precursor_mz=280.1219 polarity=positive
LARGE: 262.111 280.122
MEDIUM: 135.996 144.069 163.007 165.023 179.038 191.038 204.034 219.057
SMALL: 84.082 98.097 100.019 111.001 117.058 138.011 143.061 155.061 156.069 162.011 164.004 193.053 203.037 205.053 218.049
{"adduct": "[M+H]+", "candidate_formulas": "C7H17F4N5S (+1.9 ppm), C14H18ClN3O (+2.8 ppm), C15H13N5O (+9.4 ppm); 23 CHNOPSFCl formulas within 10 ppm", "formula": "C14H18ClN3O", "precursor_ion": "C14H19ClN3O+", "neutral_losses": "H2O (water) to 262.111", "smiles": "CC(O)CN1CCN(c2cc(Cl)ccc2C#N)CC1", "instrument": "Bruker timsTOF Pro 2", "collision_energy": "20/40/60 eV combined", "ccs": "167.4"}
